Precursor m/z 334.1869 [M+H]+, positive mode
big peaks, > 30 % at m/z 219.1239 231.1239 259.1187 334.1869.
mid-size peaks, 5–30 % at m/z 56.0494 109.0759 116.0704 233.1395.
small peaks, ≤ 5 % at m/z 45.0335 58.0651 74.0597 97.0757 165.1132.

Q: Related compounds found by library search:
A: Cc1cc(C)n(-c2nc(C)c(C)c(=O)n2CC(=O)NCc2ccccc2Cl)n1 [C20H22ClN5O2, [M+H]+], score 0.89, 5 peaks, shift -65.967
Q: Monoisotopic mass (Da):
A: 333.1801
Q: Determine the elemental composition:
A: C16H23N5O3
Q: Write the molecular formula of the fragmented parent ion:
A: C16H24N5O3+
Q: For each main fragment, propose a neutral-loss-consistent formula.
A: 259.1187 C13H15N4O2+; 231.1239 C12H15N4O+; 219.1239 C11H15N4O+; 109.0759 C6H9N2+; 56.0494 C3H6N+
Q: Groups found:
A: amide, methoxy, pyrazole, pyrimidine
Q: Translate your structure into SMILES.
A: CCc1cc(=O)n(CC(=O)NCCOC)c(-n2nc(C)cc2C)n1
Q: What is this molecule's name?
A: 2-(2-(3,5-dimethyl-1H-pyrazol-1-yl)-4-ethyl-6-oxopyrimidin-1(6H)-yl)-N-(2-methoxyethyl)acetamide
Q: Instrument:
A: Orbitrap ID-X
Q: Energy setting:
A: NCE 30
